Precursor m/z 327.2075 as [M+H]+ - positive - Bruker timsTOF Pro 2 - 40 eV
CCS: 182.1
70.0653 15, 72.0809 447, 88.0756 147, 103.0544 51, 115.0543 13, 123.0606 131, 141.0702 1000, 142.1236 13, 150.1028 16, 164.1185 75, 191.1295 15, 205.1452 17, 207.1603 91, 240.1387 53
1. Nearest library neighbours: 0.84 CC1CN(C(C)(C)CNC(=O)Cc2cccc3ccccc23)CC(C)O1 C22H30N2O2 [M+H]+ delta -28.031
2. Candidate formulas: C13H26N8S (+0.3 ppm), C11H28FN6O2P (+2.1 ppm), C20H26N2O2 (+2.4 ppm), C16H32ClFO3 (-6.7 ppm), C17H30N2O2S (-7.9 ppm); 29 CHNOPSFCl formulas within 10 ppm
3. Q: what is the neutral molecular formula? C20H26N2O2
4. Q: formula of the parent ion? C20H27N2O2+
5. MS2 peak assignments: 240.1387 C16H18NO+, 141.0702 C11H9+, 88.0756 C4H10NO+, 72.0809 C4H10N+
6. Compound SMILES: C(=O)(Cc1ccc2ccccc2c1)NCC(C)(C)N1CCOCC1
